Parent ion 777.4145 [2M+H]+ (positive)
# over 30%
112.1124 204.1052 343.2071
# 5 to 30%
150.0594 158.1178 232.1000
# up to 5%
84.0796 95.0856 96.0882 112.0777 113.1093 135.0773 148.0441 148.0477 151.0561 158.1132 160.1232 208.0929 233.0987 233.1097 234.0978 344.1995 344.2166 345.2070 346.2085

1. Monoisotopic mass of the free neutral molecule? 388.2032
2. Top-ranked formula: C18H32N2O5S
3. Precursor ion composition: C36H65N4O10S2+
4. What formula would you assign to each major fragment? 232.1000 C10H18NO3S+, 204.1052 C9H18NO2S+, 112.1124 C7H14N+
5. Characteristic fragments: 84.0796 = tetrahydropyridinium (piperidine type)
6. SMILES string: CCCCS(=O)(=O)N1CCC(C(=O)NC2(C(=O)O)CCC(C)CC2)CC1
7. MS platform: Bruker timsTOF Pro 2
8. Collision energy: 60 eV
9. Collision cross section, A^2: 286.7
